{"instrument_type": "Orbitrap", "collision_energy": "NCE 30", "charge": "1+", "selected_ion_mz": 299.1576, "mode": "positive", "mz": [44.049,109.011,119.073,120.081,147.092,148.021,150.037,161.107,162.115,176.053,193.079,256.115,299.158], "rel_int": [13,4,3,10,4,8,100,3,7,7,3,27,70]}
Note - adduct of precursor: [M+H]+. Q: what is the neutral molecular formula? C18H22N2S. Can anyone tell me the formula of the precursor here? C18H23N2S+. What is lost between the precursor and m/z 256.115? C2H5N. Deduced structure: Cc1ccc(Sc2ccccc2N2CCNCC2)c(C)c1. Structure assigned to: Vortioxetine.
